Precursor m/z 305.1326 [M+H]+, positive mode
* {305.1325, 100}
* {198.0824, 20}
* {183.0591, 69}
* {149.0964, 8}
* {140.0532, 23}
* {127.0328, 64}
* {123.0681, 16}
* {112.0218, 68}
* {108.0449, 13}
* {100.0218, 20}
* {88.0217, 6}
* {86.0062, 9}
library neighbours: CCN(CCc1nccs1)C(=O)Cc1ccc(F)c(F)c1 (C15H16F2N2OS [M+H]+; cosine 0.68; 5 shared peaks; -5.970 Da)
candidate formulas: C9H20N8S2 (+0.3 ppm), C16H20N2O2S (+2.5 ppm), C8H19ClF2N6O2 (+8.9 ppm); 42 CHNOPSFCl formulas within 10 ppm
formula: C16H20N2O2S
rdbe: 8
groups: amide; benzene ring; thiazole
name: N-[(2-methyl-1,3-thiazol-5-yl)methyl]-2-(2-methylphenoxy)butanamide
smiles: CCC(Oc1ccccc1C)C(=O)NCc1cnc(C)s1
instrument: Bruker timsTOF Pro 2
collision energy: stepped 20/40/60 eV
ccs: 172.0
